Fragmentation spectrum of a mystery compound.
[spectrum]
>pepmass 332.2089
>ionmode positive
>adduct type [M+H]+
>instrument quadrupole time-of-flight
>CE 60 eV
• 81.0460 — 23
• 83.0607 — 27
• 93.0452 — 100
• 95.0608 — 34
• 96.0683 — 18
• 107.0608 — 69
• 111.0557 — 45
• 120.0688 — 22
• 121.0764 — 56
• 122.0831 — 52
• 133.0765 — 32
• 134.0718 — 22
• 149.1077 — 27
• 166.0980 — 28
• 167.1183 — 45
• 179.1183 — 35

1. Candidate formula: C17H25N5O2
2. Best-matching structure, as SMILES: COCc1nc(C)cc(NCC2CCCOC2c2nccn2C)n1
